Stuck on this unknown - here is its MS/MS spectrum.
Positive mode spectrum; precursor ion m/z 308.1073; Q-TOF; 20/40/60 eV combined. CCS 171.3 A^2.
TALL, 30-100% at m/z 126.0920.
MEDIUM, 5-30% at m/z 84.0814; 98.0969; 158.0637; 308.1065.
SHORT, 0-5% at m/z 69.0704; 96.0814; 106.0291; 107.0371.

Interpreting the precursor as [M+H]+ gives M = 308.1073 - 1.0073, i.e. 307.1000 Da.
48 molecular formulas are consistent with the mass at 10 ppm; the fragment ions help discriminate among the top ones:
C9H12F3N7O2 -1.4 ppm, 100%
C12H11F2N7O +2.3 ppm, 100%
C14H17N3O3S +3.1 ppm, 100%
C12H14FN7S -4.9 ppm, 100%
In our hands C14H17N3O3S and C9H12F3N7O2 covered the product ions equally; we went with C14H17N3O3S (+3.1 ppm, RDBE 8).
Fragment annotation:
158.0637 C7H12NOS+, loss of C7H6N2O2
126.0920 C7H12NO+, loss of C7H6N2O2S
98.0969 C6H12N+, loss of C8H6N2O3S
84.0814 C5H10N+, loss of C9H8N2O3S; tetrahydropyridinium (piperidine type)
Spectrum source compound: Cc1occc1-c1nnc(SCC2CCCN(C)C2=O)o1, C14H17N3O3S.
